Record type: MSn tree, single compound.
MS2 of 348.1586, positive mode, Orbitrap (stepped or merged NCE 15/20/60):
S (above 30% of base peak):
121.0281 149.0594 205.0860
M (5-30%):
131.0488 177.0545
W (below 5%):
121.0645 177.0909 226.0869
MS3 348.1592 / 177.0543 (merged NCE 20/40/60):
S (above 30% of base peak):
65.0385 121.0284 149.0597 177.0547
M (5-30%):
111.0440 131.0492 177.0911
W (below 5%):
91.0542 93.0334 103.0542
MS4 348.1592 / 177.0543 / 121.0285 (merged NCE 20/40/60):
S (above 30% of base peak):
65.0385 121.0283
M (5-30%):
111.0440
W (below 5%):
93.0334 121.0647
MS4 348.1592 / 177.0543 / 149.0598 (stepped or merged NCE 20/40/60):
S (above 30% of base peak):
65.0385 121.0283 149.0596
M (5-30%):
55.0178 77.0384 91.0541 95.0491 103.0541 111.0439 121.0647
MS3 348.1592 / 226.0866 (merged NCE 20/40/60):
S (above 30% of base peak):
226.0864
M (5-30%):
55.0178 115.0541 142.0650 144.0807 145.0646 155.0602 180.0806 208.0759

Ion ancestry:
C22H22NO3+, minus C12H13N gives C10H9O3+, minus C3H4O gives C7H5O2+
C22H22NO3+, minus C12H13N gives C10H9O3+, minus CO gives C9H9O2+
C22H22NO3+, minus C8H10O gives C14H12NO2+
ADDUCT: [M+H]+
FORMULA: C22H21NO3
SMILES: CCOc1ccc(C(=O)CCC(=O)Nc2cccc3ccccc23)cc1
